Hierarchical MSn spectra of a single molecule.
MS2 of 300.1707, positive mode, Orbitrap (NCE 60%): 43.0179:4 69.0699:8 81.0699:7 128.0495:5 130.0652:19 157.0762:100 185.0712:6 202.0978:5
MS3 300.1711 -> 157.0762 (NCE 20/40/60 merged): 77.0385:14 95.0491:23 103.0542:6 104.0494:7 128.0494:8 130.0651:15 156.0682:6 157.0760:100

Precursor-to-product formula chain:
C17H22N3O2+ -(C7H13NO2)-> C10H9N2+
Ionized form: [M+H]+
Suggest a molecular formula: C17H21N3O2
Annotated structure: c1ccccc1-n1cc(CC(=O)NC2(C)CCOCC2)cn1
